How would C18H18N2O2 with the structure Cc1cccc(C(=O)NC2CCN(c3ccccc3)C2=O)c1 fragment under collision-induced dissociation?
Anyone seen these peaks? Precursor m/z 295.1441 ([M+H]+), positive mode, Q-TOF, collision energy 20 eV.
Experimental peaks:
Mid: 277.1344 [C18H17N2O+], 295.1455 [C18H19N2O2+], 91.0549 [C7H7+] | High: 119.0497 [C8H7O+], 160.0764 [C10H10NO+]
